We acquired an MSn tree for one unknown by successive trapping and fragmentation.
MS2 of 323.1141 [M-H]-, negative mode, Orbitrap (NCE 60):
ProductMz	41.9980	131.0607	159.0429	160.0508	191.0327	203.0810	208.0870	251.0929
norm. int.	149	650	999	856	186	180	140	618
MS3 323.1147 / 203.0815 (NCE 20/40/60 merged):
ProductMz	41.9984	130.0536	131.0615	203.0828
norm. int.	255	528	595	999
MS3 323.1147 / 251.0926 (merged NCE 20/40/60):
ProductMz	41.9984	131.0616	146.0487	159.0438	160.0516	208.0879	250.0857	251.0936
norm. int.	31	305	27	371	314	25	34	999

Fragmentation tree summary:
C17H15N4O3-, minus C3H4O2 gives C14H11N4O-
Provide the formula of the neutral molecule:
C17H16N4O3
Deduced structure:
COCC(=O)Nc1ccc(-n2c(C)nc3ncccc3c2=O)cc1
